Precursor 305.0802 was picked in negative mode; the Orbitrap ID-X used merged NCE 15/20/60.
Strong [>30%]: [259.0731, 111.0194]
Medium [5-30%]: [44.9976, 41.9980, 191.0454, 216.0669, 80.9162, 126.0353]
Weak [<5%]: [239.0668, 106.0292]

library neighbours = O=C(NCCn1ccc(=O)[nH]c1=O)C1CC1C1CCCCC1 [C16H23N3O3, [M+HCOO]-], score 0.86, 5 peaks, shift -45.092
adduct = [M+HCOO]-
neutral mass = 260.0808
formula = C10H13FN2O5
neutral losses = CH2O2 (formic acid from the adduct) to 259.0731
rdbe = 5
class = Pyrimidine 2-deoxyribonucleosides
smiles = CC1(F)C(O)C(CO)OC1n1ccc(=O)[nH]c1=O
